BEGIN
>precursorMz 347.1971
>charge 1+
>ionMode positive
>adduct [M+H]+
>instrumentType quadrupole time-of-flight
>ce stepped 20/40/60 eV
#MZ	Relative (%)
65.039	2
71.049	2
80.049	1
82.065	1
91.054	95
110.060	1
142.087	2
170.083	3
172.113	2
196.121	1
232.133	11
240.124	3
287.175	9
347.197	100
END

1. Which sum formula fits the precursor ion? C19H27N2O4+
2. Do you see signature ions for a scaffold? 91.054 = benzyl/tropylium
3. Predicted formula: C19H26N2O4
4. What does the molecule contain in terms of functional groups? ester, amide, methoxy, tertiary amine, benzene ring, piperidine
5. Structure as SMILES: COC(=O)C1(NC(=O)C2CCCO2)CCCN(Cc2ccccc2)C1
6. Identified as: methyl 1-benzyl-3-(oxolane-2-amido)piperidine-3-carboxylate
